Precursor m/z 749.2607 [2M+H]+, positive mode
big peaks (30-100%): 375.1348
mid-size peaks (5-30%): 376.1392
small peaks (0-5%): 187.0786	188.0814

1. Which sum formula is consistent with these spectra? C22H18N2O4
2. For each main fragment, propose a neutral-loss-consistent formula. 375.1348 C22H19N2O4+
3. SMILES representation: COc1ccc(C(NC(=O)c2cc(O)nc3ccccc23)c2ccco2)cc1
4. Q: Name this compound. N-[(furan-2-yl)(4-methoxyphenyl)methyl]-2-hydroxyquinoline-4-carboxamide
5. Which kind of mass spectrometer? Bruker timsTOF Pro 2
6. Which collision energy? 20 eV
7. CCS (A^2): 257.8
